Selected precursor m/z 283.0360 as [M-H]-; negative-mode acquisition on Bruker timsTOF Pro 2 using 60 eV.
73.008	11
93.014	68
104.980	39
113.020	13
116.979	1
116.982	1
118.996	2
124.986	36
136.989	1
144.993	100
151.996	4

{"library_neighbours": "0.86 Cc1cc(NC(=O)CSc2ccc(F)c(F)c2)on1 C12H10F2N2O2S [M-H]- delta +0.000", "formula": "C12H10F2N2O2S", "fragments": "144.993 C6H3F2S-; 124.986 C6H2FS-; 113.020 C6H3F2-; 104.980 C6HS-; 93.014 C6H2F-", "smiles": "Cc1cc(NC(=O)CSc2ccc(F)cc2F)on1", "name": "2-[(2,4-difluorophenyl)sulfanyl]-N-(3-methyl-1,2-oxazol-5-yl)acetamide"}
